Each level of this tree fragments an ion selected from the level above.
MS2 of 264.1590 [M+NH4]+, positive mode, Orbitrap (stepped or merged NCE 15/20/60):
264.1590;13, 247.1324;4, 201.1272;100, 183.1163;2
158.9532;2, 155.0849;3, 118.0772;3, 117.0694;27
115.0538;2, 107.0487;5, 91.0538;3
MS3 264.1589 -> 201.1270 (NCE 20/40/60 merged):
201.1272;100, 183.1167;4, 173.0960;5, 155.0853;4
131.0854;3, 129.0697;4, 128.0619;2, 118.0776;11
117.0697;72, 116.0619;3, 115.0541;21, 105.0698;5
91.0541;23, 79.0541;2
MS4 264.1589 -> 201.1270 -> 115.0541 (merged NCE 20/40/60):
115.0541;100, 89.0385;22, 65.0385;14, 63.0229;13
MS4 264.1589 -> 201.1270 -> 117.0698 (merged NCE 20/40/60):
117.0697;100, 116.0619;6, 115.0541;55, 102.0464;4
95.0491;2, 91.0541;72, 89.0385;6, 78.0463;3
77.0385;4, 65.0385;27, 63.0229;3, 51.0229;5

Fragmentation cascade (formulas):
C15H22NO3+ -(CH5NO2)-> C14H17O+ -(C5H10O)-> C9H7+
C15H22NO3+ -(CH5NO2)-> C14H17O+ -(C5H8O)-> C9H9+
Question: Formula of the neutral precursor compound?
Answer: C15H18O3
Question: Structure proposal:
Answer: CC(C(=O)O)c1ccc(CC2CCCC2=O)cc1
Question: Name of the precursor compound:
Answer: Loxoprofen
